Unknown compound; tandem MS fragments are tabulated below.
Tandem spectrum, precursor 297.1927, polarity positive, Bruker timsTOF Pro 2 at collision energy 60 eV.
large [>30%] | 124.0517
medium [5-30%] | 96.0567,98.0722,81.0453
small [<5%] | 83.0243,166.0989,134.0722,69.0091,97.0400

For [M+H]+ the neutral molecule weighs 297.1927 - 1.0073 = 296.1854.
Entry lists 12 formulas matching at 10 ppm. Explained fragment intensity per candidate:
C11H25FN4O4 -1.9 ppm, 82%
C14H24N4O3 +2.0 ppm, 100%
C12H29N2O4P -3.6 ppm, 93%
C8H25N8O2P +5.5 ppm, 93%
C14H24N4O3 explains the most fragment signal, so it is taken as the formula (+2.0 ppm, 5 rings plus double bonds).
Fragment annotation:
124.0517 C5H6N3O+, loss of C9H19NO2
98.0722 C4H8N3+, loss of C10H17NO3
96.0567 C4H6N3+, loss of C10H19NO3
81.0453 C4H5N2+, loss of C10H20N2O3
Annotation: Cc1cc(NC(=O)NCCC(=O)OC(C)C)nn1C(C)C, C14H24N4O3
